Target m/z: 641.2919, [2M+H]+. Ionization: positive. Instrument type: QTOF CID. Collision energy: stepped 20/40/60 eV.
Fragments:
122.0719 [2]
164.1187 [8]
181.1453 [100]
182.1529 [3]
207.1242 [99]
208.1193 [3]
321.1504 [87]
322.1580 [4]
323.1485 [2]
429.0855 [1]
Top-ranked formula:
C14H20N6OS
Annotate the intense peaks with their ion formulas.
321.1504 C14H21N6OS+, 207.1242 C10H15N4O+, 181.1453 C9H17N4+
Name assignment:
3-(4-methyl-1,3-thiazol-2-yl)-1-(3-{5H,6H,7H,8H-[1,2,4]triazolo[4,3-a]pyridin-3-yl}propyl)urea
Best-matching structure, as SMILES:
Cc1csc(NC(=O)NCCCc2nnc3n2CCCC3)n1
